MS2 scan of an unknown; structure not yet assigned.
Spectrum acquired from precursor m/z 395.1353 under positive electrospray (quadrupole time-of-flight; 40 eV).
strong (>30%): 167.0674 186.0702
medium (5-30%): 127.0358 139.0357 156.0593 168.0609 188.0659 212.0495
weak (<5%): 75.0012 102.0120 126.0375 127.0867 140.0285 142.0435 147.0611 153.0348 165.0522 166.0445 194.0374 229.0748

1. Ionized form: [M+H]+
2. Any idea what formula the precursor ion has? C18H21F2N4O2S+
3. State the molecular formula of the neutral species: C18H20F2N4O2S
4. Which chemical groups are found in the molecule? urea, benzene ring, aryl fluoride
5. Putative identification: 3-[1-(2,4-difluorophenyl)cyclobutyl]-1-[5-(oxan-4-yl)-1,3,4-thiadiazol-2-yl]urea
6. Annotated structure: O=C(Nc1nnc(C2CCOCC2)s1)NC1(c2ccc(F)cc2F)CCC1
